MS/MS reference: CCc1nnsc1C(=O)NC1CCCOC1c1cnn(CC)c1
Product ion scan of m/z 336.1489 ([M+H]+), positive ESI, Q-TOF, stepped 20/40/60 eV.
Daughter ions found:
[81.046] 15 = C4H5N2+
[84.975] 11
[97.077] 8 = C5H9N2+
[109.077] 49 = C6H9N2+
[113.007] 21
[123.056] 11 = C6H7N2O+
[151.091] 15
[167.054] 9
[179.119] 100 = C10H15N2O+
[222.124] 9 = C11H16N3O2+
[290.133] 24
[308.143] 36
